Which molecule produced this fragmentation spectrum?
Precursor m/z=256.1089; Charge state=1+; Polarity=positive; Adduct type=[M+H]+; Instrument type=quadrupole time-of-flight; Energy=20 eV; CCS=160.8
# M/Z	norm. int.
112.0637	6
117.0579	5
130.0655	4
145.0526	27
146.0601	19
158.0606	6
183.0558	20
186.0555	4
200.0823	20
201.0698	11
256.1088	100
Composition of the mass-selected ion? C14H14N3O2+. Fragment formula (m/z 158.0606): C10H8NO+. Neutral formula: C14H13N3O2. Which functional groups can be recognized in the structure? benzene ring; pyridine. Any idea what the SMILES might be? CCc1nnc(COc2cnc3ccccc3c2)o1. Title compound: 3-[(5-ethyl-1,3,4-oxadiazol-2-yl)methoxy]quinoline.
